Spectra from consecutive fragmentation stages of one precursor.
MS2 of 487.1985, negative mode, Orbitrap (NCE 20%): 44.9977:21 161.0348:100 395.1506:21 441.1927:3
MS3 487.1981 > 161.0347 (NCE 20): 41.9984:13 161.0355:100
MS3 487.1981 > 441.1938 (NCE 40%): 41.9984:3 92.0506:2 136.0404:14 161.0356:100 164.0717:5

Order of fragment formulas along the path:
C27H27N4O5- -(C19H22N2O3)-> C8H5N2O2-
C27H27N4O5- -(CH2O2)-> C26H25N4O3-
{"adduct": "[M+HCOO]-", "formula": "C26H26N4O3", "smiles": "CCOC(=O)c1ccccc1NC(=O)NCC(c1cccnc1)c1cn(C)c2ccccc12", "name": "ETHYL 2-({[2-(1-METHYL-1H-INDOL-3-YL)-2-(PYRIDIN-3-YL)ETHYL]CARBAMOYL}AMINO)BENZOATE"}
